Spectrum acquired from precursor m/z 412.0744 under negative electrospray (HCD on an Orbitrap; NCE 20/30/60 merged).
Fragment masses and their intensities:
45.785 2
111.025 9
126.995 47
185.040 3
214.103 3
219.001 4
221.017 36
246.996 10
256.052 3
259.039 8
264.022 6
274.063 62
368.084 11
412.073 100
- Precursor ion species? [M-H]-
- Which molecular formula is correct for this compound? C22H17ClFNO4
- Suggested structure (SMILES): CC(NC(=O)c1cc(Cl)ccc1Oc1ccc(F)cc1)c1ccc(C(=O)O)cc1
